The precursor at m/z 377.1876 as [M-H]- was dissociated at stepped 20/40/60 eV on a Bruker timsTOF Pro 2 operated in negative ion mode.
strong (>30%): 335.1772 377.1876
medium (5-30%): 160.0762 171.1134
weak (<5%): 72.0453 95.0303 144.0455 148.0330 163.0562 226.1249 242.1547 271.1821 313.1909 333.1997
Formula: C20H27FN2O4
Smiles: C(C)(CC(=O)N1CCCC(N(CC(=O)O)C(C)=O)CC1)c1ccccc1F
